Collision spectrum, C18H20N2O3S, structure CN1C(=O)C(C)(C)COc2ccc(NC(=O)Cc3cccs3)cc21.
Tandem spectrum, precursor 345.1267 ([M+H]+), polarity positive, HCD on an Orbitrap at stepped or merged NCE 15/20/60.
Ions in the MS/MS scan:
# 30-100%
221.128 [C12H17N2O2+]	275.085 [C14H15N2O2S+]
# 5-30%
97.010 [C5H5S+]	99.026 [C5H7S+]	135.055 [C7H7N2O+]	136.063 [C7H8N2O+]	149.071 [C8H9N2O+]	151.086 [C8H11N2O+]	162.042 [C8H6N2O2+]	177.066 [C9H9N2O2+]	203.118 [C12H15N2O+]	205.097 [C11H13N2O2+]	260.061 [C13H12N2O2S+]	345.126 [C18H21N2O3S+]
# 0-5%
118.065 [C8H8N+]	125.005 [C6H5OS+]	163.086 [C9H11N2O+]	172.099 [C11H12N2+]	188.094 [C11H12N2O+]	327.116 [C18H19N2O2S+]
